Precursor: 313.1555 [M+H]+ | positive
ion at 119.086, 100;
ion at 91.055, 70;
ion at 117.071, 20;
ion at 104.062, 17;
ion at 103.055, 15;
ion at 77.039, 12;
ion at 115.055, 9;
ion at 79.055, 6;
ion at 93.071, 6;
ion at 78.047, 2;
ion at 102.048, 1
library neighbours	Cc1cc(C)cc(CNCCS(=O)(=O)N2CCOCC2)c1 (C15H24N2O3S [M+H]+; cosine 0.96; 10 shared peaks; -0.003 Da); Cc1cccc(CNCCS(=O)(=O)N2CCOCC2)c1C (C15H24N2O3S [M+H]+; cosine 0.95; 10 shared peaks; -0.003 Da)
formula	C18H20N2O3
precursor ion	C18H21N2O3+
smiles	Cc1ccc(C)c(CN(C)C(=O)c2ccc(C(=O)O)c(C)n2)c1
name	6-{[(2,5-dimethylphenyl)methyl](methyl)carbamoyl}-2-methylpyridine-3-carboxylic acid
instrument	Bruker timsTOF Pro 2
collision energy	60 eV
ccs	252.0
